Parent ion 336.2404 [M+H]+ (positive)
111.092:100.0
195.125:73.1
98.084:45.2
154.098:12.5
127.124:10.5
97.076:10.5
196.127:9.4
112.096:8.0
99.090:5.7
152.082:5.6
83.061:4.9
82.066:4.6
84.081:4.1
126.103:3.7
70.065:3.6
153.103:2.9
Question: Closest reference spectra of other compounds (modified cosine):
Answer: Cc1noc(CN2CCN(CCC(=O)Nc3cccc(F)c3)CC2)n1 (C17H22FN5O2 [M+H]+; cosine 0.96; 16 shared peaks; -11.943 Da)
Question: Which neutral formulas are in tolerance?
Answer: C14H30FN5O3 (-0.4 ppm), C16H34ClN3O2 (-2.5 ppm), C17H29N5O2 (+3.0 ppm); 10 CHNOPSFCl formulas within 10 ppm
Question: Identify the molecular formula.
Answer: C17H29N5O2
Question: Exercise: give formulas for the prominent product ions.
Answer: 195.125 C9H15N4O+, 154.098 C7H12N3O+, 152.082 C7H10N3O+, 127.124 C7H15N2+, 111.092 C6H11N2+, 98.084 C5H10N2+, 97.076 C5H9N2+, 83.061 C4H7N2+
Question: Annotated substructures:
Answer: amide, tertiary amine, piperazine
Question: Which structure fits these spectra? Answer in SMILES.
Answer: Cc1noc(CN2CCN(CCC(=O)NC3CCCCC3)CC2)n1
Question: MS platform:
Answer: Bruker timsTOF Pro 2
Question: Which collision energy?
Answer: 40 eV
Question: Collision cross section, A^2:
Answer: 192.8
